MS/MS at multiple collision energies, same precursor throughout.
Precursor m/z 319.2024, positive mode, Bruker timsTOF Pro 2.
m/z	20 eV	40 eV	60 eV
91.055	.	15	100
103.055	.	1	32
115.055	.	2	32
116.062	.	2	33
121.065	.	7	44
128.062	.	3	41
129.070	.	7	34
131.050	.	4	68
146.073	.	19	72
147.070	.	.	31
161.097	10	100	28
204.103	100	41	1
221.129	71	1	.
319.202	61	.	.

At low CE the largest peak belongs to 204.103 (C12H14NO2+); by high CE, 91.055 (C7H7+) is largest.
- Ionized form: [M+H]+
- Major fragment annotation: 221.129 C12H17N2O2+; 204.103 C12H14NO2+; 161.097 C11H13O+; 147.070 C9H9NO+; 146.073 C10H10O+; 131.050 C9H7O+; 129.070 C10H9+; 128.062 C10H8+
- From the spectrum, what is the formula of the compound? C18H26N2O3
- Enter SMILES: COCC(NC(=O)N1CCc2cccc(OC)c2CC1)C1CC1
